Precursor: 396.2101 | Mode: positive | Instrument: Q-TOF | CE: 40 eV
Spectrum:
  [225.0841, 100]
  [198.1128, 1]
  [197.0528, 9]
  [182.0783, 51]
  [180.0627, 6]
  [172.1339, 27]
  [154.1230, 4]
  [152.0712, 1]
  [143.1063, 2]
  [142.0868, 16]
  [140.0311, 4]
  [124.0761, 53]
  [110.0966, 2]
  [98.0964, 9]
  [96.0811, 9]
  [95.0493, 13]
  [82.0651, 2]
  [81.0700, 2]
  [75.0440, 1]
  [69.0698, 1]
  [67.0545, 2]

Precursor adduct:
[M+H]+
Which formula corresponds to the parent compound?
C20H27F2N3O3
Name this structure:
N-[1-(2,6-difluorophenyl)pyrrolidin-3-yl]-4-hydroxy-1-oxa-9-azaspiro[5.5]undecane-9-carboxamide
What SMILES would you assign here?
O=C(NC1CCN(c2c(F)cccc2F)C1)N1CCC2(CC1)CC(O)CCO2
